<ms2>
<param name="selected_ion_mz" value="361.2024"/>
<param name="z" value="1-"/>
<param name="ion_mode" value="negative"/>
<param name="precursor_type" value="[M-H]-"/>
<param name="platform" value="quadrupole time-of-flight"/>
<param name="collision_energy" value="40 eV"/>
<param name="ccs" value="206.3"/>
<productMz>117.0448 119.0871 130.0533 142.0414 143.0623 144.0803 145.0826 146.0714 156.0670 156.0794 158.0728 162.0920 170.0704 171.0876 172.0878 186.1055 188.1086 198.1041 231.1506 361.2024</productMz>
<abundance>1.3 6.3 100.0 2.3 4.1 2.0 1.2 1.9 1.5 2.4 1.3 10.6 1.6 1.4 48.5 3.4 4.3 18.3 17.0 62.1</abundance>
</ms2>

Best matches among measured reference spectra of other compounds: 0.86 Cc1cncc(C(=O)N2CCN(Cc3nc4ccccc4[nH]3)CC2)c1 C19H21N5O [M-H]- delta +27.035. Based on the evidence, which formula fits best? C22H26N4O. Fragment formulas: 231.1506 C14H19N2O-, 198.1041 C12H12N3-, 172.0878 C10H10N3-, 162.0920 C10H12NO-, 130.0533 C8H6N2-. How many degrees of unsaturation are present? 12. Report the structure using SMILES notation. Cc1cc(C)c(C(=O)N2CCN(Cc3nc4ccccc4[nH]3)CC2)c(C)c1.
